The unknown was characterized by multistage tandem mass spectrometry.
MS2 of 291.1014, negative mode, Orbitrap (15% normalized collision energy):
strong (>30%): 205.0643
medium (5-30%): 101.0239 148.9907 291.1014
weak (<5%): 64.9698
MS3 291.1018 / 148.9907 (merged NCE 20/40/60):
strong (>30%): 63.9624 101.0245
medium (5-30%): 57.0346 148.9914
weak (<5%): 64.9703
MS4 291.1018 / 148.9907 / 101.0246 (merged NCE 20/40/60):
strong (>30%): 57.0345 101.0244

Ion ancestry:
C11H19N2O5S-, minus C7H14N2O gives C4H5O4S-, minus OS gives C4H5O3-
- Which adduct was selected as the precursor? [M-H]-
- Determine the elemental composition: C11H20N2O5S
- Deduced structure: CC(=O)N1CCCN(S(=O)(=O)CCCC(=O)O)CC1
